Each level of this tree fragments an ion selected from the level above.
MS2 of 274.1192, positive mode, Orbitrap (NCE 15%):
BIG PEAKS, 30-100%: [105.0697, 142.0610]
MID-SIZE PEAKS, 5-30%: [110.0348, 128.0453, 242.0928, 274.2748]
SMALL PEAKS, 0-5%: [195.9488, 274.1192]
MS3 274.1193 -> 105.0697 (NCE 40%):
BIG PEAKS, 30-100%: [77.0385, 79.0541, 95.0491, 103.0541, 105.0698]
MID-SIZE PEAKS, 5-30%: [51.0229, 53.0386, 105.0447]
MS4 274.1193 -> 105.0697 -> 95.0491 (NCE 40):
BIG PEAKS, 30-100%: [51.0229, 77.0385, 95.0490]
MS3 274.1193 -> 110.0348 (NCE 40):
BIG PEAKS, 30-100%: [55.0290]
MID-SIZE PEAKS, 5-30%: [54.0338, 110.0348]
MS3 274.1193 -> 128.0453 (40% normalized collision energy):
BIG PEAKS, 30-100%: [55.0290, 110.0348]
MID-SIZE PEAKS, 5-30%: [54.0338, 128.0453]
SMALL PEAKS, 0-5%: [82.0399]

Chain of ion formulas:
C14H16N3O3+ -(C6H7N3O3)-> C8H9+
C14H16N3O3+ -(C10H12O2)-> C4H4N3O+
C14H16N3O3+ -(C10H10O)-> C4H6N3O2+
1. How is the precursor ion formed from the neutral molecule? [M+H]+
2. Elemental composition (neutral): C14H15N3O3
3. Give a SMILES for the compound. COC(=O)c1[nH]ncc1NC(=O)C(C)c1ccccc1
